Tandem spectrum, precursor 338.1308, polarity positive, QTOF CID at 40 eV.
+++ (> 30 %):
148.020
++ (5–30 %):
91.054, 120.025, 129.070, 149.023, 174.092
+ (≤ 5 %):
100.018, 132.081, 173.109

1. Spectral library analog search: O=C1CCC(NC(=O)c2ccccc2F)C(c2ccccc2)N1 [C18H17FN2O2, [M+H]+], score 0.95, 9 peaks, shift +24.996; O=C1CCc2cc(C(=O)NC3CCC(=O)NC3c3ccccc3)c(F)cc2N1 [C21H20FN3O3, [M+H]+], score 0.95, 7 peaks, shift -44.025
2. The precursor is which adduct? [M+H]+
3. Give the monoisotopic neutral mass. 337.1227
4. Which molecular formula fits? C19H16FN3O2
5. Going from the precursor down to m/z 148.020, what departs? C11H14N2O
6. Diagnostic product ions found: 91.054 = benzyl/tropylium
7. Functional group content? amide; lactam; nitrile; benzene ring; aryl fluoride
8. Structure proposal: N#Cc1ccc(F)c(C(=O)NC2CCC(=O)NC2c2ccccc2)c1
